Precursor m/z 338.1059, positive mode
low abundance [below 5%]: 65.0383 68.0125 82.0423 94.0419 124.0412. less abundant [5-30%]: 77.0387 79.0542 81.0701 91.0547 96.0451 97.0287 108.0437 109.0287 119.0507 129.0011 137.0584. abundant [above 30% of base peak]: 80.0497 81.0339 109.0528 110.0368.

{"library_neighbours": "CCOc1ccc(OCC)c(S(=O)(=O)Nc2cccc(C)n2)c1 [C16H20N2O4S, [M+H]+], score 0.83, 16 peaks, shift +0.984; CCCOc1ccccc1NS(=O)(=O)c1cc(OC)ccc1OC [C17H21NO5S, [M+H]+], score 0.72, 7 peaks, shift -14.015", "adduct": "[M+H]+", "formula": "C16H19NO5S", "smiles": "CCOc1ccc(OCC)c(S(=O)(=O)Nc2cccc(O)c2)c1", "instrument": "Bruker timsTOF Pro 2", "collision_energy": "60 eV", "ccs": "174.3"}
